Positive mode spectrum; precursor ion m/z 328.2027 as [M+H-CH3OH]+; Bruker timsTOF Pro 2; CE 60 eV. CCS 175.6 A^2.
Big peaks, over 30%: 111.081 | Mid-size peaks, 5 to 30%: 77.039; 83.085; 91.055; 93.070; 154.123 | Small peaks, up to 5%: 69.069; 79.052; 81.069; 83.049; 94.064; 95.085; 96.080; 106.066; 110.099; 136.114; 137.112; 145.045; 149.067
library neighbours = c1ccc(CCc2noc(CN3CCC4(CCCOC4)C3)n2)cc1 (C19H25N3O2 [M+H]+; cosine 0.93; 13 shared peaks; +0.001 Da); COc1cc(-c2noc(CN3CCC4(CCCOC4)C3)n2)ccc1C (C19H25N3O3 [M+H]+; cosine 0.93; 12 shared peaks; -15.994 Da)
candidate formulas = C20H29N3O3 (+2.1 ppm), C15H30ClN7O (+4.5 ppm), C18H28F3N3O (+8.9 ppm), C17H31ClFN5 (-9.9 ppm); 28 CHNOPSFCl formulas within 10 ppm
formula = C20H29N3O3
precursor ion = C19H26N3O2+
fragments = 154.123 C9H16NO+, 111.081 C7H11O+, 93.070 C7H9+, 91.055 C7H7+, 83.085 C6H11+, 77.039 C6H5+, 69.069 C5H9+
groups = amide; methoxy; urea; benzene ring; pyrrolidine
smiles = CNC(=O)C1CCC(NC(=O)N2CCC(c3ccc(OC)cc3)C2)CC1
